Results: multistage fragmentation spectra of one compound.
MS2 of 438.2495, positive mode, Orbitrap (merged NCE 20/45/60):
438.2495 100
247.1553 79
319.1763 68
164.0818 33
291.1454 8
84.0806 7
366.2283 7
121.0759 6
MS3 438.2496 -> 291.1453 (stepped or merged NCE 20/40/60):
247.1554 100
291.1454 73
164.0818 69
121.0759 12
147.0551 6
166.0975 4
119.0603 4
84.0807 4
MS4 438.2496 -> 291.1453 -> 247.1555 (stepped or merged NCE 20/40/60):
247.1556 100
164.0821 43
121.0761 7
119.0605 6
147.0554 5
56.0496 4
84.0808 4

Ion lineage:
C24H32N5O3+ -(C10H13N)-> C14H19N4O3+ -(CO2)-> C13H19N4O+
- In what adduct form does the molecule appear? [M+H]+
- What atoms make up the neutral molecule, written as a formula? C24H31N5O3
- Which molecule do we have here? ETHYL 4-[2-(3-PHENYLPIPERAZIN-1-YL)PYRIDINE-4-AMIDO]PIPERIDINE-1-CARBOXYLATE
- Molecular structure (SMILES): CCOC(=O)N1CCC(NC(=O)c2ccnc(N3CCNC(c4ccccc4)C3)c2)CC1
